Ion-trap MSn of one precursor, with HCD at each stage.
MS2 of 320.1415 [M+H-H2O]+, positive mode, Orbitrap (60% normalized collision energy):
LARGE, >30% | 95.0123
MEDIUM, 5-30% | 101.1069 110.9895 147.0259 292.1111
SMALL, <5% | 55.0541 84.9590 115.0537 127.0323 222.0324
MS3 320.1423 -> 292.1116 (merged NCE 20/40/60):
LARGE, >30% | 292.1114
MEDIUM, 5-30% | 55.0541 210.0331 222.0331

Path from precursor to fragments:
C16H22N3O2S+ -(C2H4)-> C14H18N3O2S+
FORMULA: C16H23N3O3S
SMILES: CCN1CCN(S(=O)(=O)c2ccc(N3CCCC3=O)cc2)CC1
